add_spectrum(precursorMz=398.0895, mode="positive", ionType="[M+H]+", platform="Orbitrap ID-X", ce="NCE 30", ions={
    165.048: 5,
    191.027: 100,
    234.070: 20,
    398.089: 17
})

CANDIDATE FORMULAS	C16H14F3N5O2S (+0.5 ppm), C13H15F4N5O3S (-2.4 ppm), C21H11N5O4 (+2.8 ppm); 90 CHNOPSFCl formulas within 5 ppm
FORMULA	C16H14F3N5O2S
FRAGMENTS	234.070 C11H12N3OS+; 191.027 C9H7N2OS+; 165.048 C8H9N2S+
SMILES	Cn1nc(-c2cccs2)cc1C(=O)NCCn1nc(C(F)(F)F)ccc1=O
